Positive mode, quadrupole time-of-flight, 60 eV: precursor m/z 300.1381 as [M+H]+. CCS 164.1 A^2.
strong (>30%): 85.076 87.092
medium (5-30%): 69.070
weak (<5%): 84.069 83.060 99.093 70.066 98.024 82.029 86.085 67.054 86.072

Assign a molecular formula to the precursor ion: C13H22N3O3S+. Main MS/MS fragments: 87.092 C4H11N2+; 85.076 C4H9N2+; 69.070 C5H9+. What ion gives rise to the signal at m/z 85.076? C4H9N2+. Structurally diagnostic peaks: 69.070 = prenyl cation. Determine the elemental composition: C13H21N3O3S. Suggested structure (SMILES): CC(C)=CCN1CCN(S(=O)(=O)Cc2ccon2)CC1.
